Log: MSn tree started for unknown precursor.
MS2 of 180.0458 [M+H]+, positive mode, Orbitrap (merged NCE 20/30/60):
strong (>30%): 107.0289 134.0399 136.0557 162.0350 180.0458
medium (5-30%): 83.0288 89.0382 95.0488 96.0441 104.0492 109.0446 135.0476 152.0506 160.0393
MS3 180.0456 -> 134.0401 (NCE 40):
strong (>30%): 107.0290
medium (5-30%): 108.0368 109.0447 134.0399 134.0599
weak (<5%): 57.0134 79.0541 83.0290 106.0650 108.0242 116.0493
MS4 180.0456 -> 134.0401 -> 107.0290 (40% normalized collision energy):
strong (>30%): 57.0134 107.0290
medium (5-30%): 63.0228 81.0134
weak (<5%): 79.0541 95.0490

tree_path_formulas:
C9H7FNO2+ -(CH2O2)-> C8H5FN+ -(CHN)-> C7H4F+
Give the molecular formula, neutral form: C9H6FNO2
Identify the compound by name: 4-FLUORO-1H-INDOLE-3-CARBOXYLIC ACID
In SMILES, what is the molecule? O=C(O)c1c[nH]c2cccc(F)c12
